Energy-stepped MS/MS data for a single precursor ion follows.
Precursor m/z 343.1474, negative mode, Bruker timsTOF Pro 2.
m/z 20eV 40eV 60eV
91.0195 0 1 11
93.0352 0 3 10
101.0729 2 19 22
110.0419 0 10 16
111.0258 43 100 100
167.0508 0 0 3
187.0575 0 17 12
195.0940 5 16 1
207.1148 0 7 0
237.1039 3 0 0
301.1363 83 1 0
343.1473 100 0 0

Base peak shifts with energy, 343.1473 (C19H20FN2O3-) first, then 111.0258 (C6H4FO-) at the top of the ramp.
Which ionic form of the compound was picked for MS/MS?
[M-H]-
Product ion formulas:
301.1363 C17H18FN2O2-; 187.0575 C12H8FO-; 111.0258 C6H4FO-; 101.0729 C4H9N2O-; 91.0195 C6H3O-
What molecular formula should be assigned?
C19H21FN2O3
Resolved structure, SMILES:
c1(Oc2ccccc2CNC(=O)C(C)(C)NC(C)=O)ccccc1F
Annotated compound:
2-acetamido-N-{[2-(2-fluorophenoxy)phenyl]methyl}-2-methylpropanamide
